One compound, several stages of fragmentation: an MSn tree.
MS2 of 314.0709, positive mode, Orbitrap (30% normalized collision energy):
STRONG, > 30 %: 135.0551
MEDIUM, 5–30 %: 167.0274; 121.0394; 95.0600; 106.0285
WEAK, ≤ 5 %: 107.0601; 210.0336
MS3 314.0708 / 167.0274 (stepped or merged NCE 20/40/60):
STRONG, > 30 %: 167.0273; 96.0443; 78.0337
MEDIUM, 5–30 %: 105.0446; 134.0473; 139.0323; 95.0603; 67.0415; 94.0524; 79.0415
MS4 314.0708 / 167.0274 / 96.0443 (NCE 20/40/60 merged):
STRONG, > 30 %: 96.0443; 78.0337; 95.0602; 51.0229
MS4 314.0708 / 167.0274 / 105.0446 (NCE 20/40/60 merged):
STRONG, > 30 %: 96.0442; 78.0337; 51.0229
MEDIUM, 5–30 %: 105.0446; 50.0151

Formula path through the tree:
C14H12N5O2S+, minus C7H5N3O gives C7H7N2OS+, minus CH2OS gives C6H5N2+
Question: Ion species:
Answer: [M+H]+
Question: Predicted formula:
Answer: C14H11N5O2S
Question: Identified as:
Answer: N-(2-pyridinyl)-2-[[5-(3-pyridinyl)-1,3,4-oxadiazol-2-yl]thio]acetamide
Question: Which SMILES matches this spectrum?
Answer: O=C(CSc1nnc(-c2cccnc2)o1)Nc1ccccn1
